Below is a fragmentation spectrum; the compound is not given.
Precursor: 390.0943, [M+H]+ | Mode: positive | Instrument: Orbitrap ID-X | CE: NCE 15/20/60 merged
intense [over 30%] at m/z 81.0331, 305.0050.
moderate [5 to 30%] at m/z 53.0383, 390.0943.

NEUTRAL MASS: 389.0868
PRECURSOR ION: C18H20N3O3S2+
FRAGMENTS: 305.0050 C13H9N2O3S2+, 81.0331 C5H5O+, 53.0383 C4H5+
FORMULA: C18H19N3O3S2
RDBE: 11
GROUPS: amide; thioether; furan; thiophene; pyrimidine
SMILES: n1c(SCC(=O)NC2CCCC2)n(Cc2ccco2)c(=O)c2sccc12
